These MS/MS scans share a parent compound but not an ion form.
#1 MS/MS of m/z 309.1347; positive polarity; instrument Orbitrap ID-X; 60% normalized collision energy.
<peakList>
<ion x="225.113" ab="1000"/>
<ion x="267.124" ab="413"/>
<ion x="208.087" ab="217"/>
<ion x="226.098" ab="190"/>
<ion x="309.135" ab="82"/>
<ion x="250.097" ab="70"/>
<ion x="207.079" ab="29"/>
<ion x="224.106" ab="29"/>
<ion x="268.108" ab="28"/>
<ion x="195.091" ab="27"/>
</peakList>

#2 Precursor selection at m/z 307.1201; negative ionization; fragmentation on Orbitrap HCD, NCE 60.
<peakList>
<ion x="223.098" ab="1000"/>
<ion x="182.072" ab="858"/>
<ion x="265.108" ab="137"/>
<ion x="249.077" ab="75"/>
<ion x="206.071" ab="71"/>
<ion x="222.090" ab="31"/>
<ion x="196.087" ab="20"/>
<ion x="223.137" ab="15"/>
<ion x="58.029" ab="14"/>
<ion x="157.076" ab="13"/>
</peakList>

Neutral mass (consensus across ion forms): 308.1274 from 309.1347 as [M+H]+; 308.1274 from 307.1201 as [M-H]-
FORMULA: C17H16N4O2
FRAGMENTS: from the [M-H]- precursor, 265.108 C15H13N4O-; 249.077 C14H9N4O-; 223.098 C13H11N4-; 222.090 C13H10N4-
SMILES: C(C)(=O)Nc1cc(NC(C)=O)cc(-c2nc3ccccc3[nH]2)c1
